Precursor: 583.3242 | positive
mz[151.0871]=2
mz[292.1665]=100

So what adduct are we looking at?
[2M+H]+
Determine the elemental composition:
C15H21N3O3
Can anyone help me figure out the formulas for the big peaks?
292.1665 C15H22N3O3+
Proposed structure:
Cc1nn(C(C)C)cc1C(=O)N1C2CCC1C(C(=O)O)C2
Which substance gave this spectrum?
7-[3-methyl-1-(propan-2-yl)-1H-pyrazole-4-carbonyl]-7-azabicyclo[2.2.1]heptane-2-carboxylic acid
Instrument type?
Bruker timsTOF Pro 2
Which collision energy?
20 eV
Collision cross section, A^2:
227.4
